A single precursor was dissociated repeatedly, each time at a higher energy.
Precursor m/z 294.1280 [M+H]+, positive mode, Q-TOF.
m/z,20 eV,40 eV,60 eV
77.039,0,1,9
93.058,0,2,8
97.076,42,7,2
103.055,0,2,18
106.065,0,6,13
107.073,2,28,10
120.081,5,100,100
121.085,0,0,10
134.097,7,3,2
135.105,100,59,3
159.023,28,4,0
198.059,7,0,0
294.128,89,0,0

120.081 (C8H10N+) becomes the base peak at high energy, while 135.105 (C9H13N+) holds that role at low energy.
Determine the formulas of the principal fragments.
135.105 C9H13N+; 120.081 C8H10N+; 103.055 C8H7+; 97.076 C5H9N2+
So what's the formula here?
C14H19N3O2S
Annotated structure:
Cc1nc(S(=O)(=O)Nc2cccc(C(C)C)c2)cn1C
Compound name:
1,2-dimethyl-N-[3-(propan-2-yl)phenyl]-1H-imidazole-4-sulfonamide
